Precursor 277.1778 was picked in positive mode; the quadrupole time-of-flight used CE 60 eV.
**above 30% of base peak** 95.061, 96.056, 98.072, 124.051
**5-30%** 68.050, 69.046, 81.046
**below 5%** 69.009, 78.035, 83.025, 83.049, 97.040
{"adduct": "[M+H]+", "formula": "C13H20N6O", "smiles": "Cc1cc(NC(=O)NCCc2cn[nH]c2)nn1C(C)C"}
